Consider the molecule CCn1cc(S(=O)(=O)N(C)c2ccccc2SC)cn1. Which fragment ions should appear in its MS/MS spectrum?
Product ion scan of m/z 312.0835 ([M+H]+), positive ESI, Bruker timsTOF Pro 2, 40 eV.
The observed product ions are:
138.0372|999 (C7H8NS+)
153.0608|539 (C8H11NS+)
94.0652|357
137.0298|270 (C7H7NS+)
120.0815|211
136.0216|207 (C7H6NS+)
96.0691|83 (C5H8N2+)
106.0656|51 (C7H8N+)
Ion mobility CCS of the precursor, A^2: 168.5
